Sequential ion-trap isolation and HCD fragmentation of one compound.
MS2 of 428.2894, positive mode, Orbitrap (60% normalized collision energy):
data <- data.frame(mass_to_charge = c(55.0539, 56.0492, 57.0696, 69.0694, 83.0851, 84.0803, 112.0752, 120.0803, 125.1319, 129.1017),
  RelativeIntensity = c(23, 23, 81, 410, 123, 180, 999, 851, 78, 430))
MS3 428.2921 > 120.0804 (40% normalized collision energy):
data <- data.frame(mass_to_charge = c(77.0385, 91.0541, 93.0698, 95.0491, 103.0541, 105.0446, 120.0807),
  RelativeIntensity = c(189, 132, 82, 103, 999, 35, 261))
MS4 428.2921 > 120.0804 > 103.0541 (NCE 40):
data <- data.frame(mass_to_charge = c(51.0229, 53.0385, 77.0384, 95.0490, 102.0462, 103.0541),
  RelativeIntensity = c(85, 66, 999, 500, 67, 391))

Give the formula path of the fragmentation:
C25H38N3O3+ -(C17H28N2O3)-> C8H10N+ -(H3N)-> C8H7+
Which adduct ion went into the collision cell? [M+H]+. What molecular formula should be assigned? C25H37N3O3. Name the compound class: Organic acids and derivatives / Carboxylic acids and derivatives. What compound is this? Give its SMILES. CC(C)C1CCC(C(=O)NC(Cc2ccccc2)C(=O)N2CCC(C(N)=O)CC2)CC1.
